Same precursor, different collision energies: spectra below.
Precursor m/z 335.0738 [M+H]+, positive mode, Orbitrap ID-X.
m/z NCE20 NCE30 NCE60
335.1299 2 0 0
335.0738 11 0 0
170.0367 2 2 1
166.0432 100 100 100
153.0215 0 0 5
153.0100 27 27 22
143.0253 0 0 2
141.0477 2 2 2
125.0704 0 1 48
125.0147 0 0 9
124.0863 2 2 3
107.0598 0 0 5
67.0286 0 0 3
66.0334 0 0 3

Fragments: 166.0432 C7H8N3S+, 153.0100 C8H6ClO+
Formula: C15H15ClN4OS
Smiles: c1cc(C(=O)NC(=S)Nc2nc(C)cc(C)n2)c(Cl)cc1C
